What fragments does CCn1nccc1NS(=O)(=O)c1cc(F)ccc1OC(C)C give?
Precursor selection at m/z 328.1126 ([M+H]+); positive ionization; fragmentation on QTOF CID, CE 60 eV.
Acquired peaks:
83.049 | 999
84.056 | 631 C3H6N3+
96.056 | 27 C4H6N3+
112.087 | 374 C5H10N3+
188.043 | 36
